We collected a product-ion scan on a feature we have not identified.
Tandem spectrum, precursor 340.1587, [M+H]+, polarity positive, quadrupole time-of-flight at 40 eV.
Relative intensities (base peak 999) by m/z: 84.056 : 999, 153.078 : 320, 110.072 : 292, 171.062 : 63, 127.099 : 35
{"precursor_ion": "C15H20F2N5O2+", "formula": "C15H19F2N5O2", "smiles": "CC(NC(=O)NCc1cccc(OCC(F)F)c1)c1nncn1C"}
